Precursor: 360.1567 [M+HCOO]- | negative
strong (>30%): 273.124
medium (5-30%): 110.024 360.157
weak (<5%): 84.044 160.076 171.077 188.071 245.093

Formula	C17H21N3O3
Fragments	273.124 C15H17N2O3-; 110.024 C5H4NO2-; 84.044 C4H6NO-
Smiles	N#CCC1(O)CCN(C(=O)NCc2cccc3c2CCOC3)C1
Instrument	Bruker timsTOF Pro 2
Collision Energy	stepped 20/40/60 eV
Ccs	185.3
